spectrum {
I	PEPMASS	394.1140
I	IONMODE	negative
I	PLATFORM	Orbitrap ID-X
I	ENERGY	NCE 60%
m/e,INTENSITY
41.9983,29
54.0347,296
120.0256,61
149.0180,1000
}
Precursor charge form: [M-H]-
Candidate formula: C20H18FN5OS
Looking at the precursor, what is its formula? C20H17FN5OS-
Any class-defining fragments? 41.9983 = cyanate
SMILES: Cn1nc(-c2ccc(F)cc2)cc1C(=O)NCCn1ccc(-c2ccsc2)n1
